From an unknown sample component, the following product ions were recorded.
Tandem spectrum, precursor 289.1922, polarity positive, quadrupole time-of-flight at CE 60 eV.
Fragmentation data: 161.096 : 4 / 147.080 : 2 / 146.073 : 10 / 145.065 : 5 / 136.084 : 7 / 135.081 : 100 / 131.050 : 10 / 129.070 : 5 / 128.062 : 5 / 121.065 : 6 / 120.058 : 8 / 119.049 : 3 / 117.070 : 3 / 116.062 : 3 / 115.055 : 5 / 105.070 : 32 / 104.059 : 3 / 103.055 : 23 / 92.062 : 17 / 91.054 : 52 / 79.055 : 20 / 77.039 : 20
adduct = [M+H]+
formula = C17H24N2O2
groups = amide, methoxy, tertiary amine, benzene ring
name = 2-(7-methoxy-2,3,4,5-tetrahydro-1H-2-benzazepin-2-yl)-N-(prop-2-en-1-yl)propanamide
smiles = C=CCNC(=O)C(C)N1CCCc2cc(OC)ccc2C1
